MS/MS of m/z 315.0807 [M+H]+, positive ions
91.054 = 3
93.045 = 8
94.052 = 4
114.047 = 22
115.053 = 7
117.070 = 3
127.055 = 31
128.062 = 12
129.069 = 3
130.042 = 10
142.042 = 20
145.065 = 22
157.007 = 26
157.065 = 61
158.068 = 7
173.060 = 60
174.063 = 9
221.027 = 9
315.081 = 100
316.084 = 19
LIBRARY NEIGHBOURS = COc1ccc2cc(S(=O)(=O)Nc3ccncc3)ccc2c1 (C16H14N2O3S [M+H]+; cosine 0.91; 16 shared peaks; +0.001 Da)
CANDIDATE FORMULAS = C16H12ClFN4 (-0.1 ppm), C16H14N2O3S (+2.9 ppm), C12H13F2N4O2P (-3.2 ppm), C21H14OS (-9.9 ppm); 69 CHNOPSFCl formulas within 10 ppm
FORMULA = C16H14N2O3S
GROUPS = methoxy, sulfonamide, benzene ring, pyridine
SMILES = COc1ccc(S(=O)(=O)Nc2ccncc2)c2ccccc12
INSTRUMENT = Bruker timsTOF Pro 2
COLLISION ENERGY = 20/40/60 eV combined
CCS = 174.0
